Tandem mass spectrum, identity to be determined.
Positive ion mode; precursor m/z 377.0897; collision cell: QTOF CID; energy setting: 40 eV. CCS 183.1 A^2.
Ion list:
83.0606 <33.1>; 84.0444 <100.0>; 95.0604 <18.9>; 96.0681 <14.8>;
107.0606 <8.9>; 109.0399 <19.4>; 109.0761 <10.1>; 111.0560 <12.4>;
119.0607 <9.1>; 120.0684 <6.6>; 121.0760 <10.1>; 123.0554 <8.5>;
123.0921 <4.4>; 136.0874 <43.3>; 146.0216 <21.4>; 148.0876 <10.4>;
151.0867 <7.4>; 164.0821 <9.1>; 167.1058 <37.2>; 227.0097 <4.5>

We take [M+H]+, so the intact neutral weighs 377.0897 - 1.0073 = 376.0824 Da.
A 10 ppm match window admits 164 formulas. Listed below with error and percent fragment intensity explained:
C17H17N2O6P 0.0 ppm, 100%
C18H17ClN2O5 -0.5 ppm, 100%
C16H13FN4O6 +1.4 ppm, 100%
C13H14F2N4O7 -1.7 ppm, 100%
C14H15F3N4O3S +1.9 ppm, 100%
C14H15F3N4O3S and C17H17N2O6P explain the fragments about equally well. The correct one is C14H15F3N4O3S (+1.9 ppm, RDBE 8).
Fragment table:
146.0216 C6H3F3N+, loss of C8H13N3O3S
136.0874 C7H10N3+, loss of C7H6F3NO3S
109.0399 C5H5N2O+, loss of C9H11F3N2O2S
84.0444 C4H6NO+, loss of C10H10F3N3O2S
83.0606 C4H7N2+, loss of C10H9F3N2O3S
Product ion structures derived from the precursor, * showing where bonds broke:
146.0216 *c1ccc(C(F)(F)F)nc1
109.0399 *OC(*)c1cnn(C)c1
84.0444 *NC1CCOC1*
83.0606 *c1cnn(C)c1
Assigned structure Cn1cc(C2OCCC2NS(=O)(=O)c2ccc(C(F)(F)F)nc2)cn1; molecular formula C14H15F3N4O3S.
